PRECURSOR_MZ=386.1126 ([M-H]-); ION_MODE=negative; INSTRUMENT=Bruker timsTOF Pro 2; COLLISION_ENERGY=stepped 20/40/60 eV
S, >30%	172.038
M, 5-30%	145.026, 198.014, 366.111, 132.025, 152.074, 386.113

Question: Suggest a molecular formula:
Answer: C17H17F4N3O3
Question: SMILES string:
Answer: O=C(NCC(F)(F)c1cc(F)cc(F)c1)Nc1cc(C2CCOCC2)on1
